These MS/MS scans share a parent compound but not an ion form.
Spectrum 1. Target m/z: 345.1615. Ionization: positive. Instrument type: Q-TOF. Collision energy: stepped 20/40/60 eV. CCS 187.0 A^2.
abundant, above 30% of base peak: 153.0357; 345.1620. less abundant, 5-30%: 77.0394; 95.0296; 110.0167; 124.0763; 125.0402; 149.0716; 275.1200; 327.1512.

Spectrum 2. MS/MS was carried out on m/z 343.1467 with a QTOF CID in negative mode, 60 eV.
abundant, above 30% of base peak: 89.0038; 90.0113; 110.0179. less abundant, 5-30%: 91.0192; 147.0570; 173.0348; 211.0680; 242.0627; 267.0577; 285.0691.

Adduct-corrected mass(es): 344.1542 from 345.1615 as [M+H]+, 344.1540 from 343.1467 as [M-H]-.
Empirical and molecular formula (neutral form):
C19H21FN2O3
Fragment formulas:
from the [M-H]- precursor, 267.0577 C15H8FN2O2-; 110.0179 C6H3FO-; 91.0192 C6H3O-; 90.0113 C6H2O-; 89.0038 C6HO-
Canonical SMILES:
c1cc(F)c(OC)cc1C(=O)Nc1cc(NC(=O)C(C)C)ccc1C
